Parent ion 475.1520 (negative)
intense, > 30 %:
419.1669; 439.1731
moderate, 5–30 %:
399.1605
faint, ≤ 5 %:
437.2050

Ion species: [M+Cl]-
neutral_monoisotopic_mass: 440.1824
Formulas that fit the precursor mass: C24H23F3N4O (+0.5 ppm), C14H30F2N2O11 (+1.9 ppm), C18H33FN2O5S2 (+2.5 ppm), C19H26F2N6O2S (+4.5 ppm); 96 CHNOPSFCl formulas within 5 ppm
Suggest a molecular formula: C24H23F3N4O
Major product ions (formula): 439.1731 C24H22F3N4O-; 419.1669 C24H21F2N4O-
Which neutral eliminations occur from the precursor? ClH (hydrogen chloride) to 439.1731
Putative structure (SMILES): c1nc(C(C)C)ccc1NC(=O)c1c(-c2cc(F)ccc2F)ccnc1N1CCC(F)C1
Molecule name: Nav1.1 activator 1
Which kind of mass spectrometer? Orbitrap ID-X
Energy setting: 15% (normalized)
